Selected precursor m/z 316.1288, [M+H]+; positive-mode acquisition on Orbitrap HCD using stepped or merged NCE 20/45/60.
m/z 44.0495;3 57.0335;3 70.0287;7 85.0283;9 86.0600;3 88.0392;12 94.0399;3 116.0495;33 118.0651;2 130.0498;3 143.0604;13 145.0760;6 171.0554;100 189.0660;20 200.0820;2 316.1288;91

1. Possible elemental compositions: C16H17N3O4 (-1.2 ppm), C11H17F4N3O3 (+2.9 ppm), C17H18FN3S (+3.1 ppm), C11H20F3N3O2S (-4.2 ppm); 22 CHNOPSFCl formulas within 5 ppm
2. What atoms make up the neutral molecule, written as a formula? C16H17N3O4
3. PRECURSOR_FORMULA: C16H18N3O4+
4. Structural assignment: O=C(O)CC1CN(C(=O)c2cncn2-c2ccccc2)CCO1
